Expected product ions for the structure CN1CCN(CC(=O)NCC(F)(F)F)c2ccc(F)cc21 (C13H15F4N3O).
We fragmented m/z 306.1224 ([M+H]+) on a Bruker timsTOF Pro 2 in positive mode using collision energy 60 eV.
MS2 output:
m/e  rel_int  ion
83.0294  12
95.0299  2
109.0457  7
110.0409  32  C3H6F2NO+
122.0407  3  C4H6F2NO+
124.0565  9  C4H8F2NO+
131.0615  3  C5H8FN2O+
136.0437  4  C4H6F2N2O+
136.0562  8  C8H7FN+
137.0526  11  C4H7F2N2O+
138.0719  10  C8H9FN+
145.0768  5  C6H10FN2O+
149.0518  12  C5H7F2N2O+
150.0588  10  C8H7FN2+
151.0674  100  C5H9F2N2O+
163.0672  18  C6H9F2N2O+
164.0744  15  C9H9FN2+
165.0829  40  C6H11F2N2O+
166.0901  31  C9H11FN2+
179.0983  5  C10H12FN2+
